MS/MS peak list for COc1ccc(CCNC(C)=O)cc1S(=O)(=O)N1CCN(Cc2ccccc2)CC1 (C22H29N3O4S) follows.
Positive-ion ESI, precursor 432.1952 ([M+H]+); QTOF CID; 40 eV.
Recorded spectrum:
432.1967 (8),
276.1718 (6),
225.1281 (3),
180.0480 (4),
175.1235 (16),
146.0963 (2),
134.0974 (49),
132.0810 (4),
131.0747 (2),
120.0816 (6),
104.0631 (3),
91.0550 (100),
85.0761 (2),
84.0687 (14),
83.0608 (6)
